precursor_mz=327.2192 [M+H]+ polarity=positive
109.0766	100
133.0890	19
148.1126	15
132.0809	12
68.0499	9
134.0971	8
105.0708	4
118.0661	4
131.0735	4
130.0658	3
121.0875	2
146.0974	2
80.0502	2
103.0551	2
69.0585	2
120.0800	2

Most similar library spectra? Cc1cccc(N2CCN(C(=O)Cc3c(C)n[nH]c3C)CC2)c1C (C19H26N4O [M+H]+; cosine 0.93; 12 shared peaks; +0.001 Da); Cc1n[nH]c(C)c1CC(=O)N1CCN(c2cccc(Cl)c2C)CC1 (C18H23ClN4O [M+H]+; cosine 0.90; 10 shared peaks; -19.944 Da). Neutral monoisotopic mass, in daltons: 326.2107. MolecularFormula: C19H26N4O. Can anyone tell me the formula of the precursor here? C19H27N4O+. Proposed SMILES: Cc1ccc(C)c(N2CCN(C(=O)Cc3c(C)n[nH]c3C)CC2)c1. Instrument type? Bruker timsTOF Pro 2. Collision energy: 60 eV. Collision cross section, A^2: 197.1.
